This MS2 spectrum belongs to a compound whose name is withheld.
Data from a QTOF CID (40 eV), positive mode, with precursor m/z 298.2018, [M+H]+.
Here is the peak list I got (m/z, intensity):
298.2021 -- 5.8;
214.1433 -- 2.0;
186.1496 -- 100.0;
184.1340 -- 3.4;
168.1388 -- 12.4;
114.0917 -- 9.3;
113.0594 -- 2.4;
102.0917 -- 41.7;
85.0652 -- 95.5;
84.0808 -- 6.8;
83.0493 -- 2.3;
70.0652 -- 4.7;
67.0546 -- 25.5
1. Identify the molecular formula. C16H27NO4
2. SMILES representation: C1CCC(CN(CC2CCCO2)C(=O)C2CCOCC2)O1
